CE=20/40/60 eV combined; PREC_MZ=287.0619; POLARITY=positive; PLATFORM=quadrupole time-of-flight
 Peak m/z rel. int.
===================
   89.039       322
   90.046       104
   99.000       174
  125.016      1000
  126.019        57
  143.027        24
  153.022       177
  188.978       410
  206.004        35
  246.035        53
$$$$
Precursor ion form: [M+H]+. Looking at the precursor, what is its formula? C12H16ClN2O2S+. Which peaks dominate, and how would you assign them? 246.035 C10H13ClNO2S+, 206.004 C7H9ClNO2S+, 188.978 C7H6ClO2S+, 125.016 C7H6Cl+, 99.000 C3H3N2S+, 89.039 C7H5+. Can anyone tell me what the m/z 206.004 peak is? C7H9ClNO2S+. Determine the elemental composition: C12H15ClN2O2S. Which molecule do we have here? 2-chloro-N-(1-cyanobutan-2-yl)-5-methylbenzene-1-sulfonamide. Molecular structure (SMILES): CCC(CC#N)NS(=O)(=O)c1cc(C)ccc1Cl.
